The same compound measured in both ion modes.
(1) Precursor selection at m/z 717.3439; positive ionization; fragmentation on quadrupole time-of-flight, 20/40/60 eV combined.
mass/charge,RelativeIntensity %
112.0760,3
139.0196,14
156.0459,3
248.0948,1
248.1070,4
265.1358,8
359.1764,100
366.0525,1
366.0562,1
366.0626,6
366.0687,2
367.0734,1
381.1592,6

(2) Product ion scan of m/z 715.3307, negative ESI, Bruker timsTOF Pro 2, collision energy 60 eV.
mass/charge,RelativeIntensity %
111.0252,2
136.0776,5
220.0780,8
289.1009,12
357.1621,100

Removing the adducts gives 358.1683 from 717.3439 as [2M+H]+, 358.1690 from 715.3307 as [2M-H]-.
Q: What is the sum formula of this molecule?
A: C20H23FN2O3
Q: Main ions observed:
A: from the [2M+H]+ precursor, 359.1764 C20H24FN2O3+, 156.0459 C7H7FNO2+
Q: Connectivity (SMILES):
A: O=C(NC1CC2(CCN(C(=O)c3cc(O)ccc3F)C2)C1)C1CC12CC2
Q: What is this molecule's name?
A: N-[6-(2-fluoro-5-hydroxybenzoyl)-6-azaspiro[3.4]octan-2-yl]spiro[2.2]pentane-1-carboxamide
